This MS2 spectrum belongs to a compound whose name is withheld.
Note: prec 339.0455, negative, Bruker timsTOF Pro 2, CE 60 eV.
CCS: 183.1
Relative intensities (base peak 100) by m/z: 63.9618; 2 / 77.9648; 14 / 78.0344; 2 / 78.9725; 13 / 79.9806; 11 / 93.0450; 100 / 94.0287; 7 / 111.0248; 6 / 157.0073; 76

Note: [M-H]- assumed; M = 339.0455 + 1.0073 = 340.0528 Da.
Only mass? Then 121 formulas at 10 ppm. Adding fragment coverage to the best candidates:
C12H15F3N2O2S2 +0.2 ppm, 100%
C14H13FN2O5S -0.4 ppm, 100%
C10H12N8O2S2 +0.9 ppm, 100%
C9H14ClFN6O3S +2.1 ppm, 100%
C17H12N2O4S +2.9 ppm, 100%
Coverage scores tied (C14H13FN2O5S, C10H12N8O2S2); formula set to C14H13FN2O5S (-0.4 ppm, RDBE 9).
Fragment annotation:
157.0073 C5H5N2O2S-, loss of C9H7FO3
111.0248 C6H4FO-, loss of C8H8N2O4S
79.9806 H2NO2S-, loss of C14H10FNO3
78.9725 HNO2S-, loss of C14H11FNO3
77.9648 NO2S-, loss of C14H12FNO3
Here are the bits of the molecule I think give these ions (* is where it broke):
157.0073 *NS(=O)(=O)c1cccnc1
111.0248 *Oc1ccc(F)cc1
79.9806 *NS(*)(=O)=O
78.9725 *NS(*)(=O)=O
Compound: O=C(O)C(CNS(=O)(=O)c1cccnc1)Oc1ccc(F)cc1; Formula: C14H13FN2O5S
